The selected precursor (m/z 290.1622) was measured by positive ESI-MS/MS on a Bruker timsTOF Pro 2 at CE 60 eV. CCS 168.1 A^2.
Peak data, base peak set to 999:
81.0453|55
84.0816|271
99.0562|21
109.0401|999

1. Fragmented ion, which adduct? [M+H]+
2. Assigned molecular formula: C14H19N5O2
3. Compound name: 4-methyl-N-[(1S,2R)-2-[(1-methyl-1H-pyrazol-4-yl)oxy]cyclopentyl]-1H-pyrazole-3-carboxamide
4. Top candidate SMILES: Cc1c[nH]nc1C(=O)NC1CCCC1Oc1cnn(C)c1
